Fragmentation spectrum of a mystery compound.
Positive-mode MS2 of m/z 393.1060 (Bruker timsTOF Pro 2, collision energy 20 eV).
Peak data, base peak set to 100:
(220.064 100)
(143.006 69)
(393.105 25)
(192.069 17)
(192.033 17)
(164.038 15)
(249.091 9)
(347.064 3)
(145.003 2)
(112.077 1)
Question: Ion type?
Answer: [M+H]+
Question: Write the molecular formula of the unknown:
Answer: C16H22ClFN2O4S
Question: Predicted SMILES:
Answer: CCOC(=O)C1CCCN(S(=O)(=O)N(C)Cc2c(F)cccc2Cl)C1
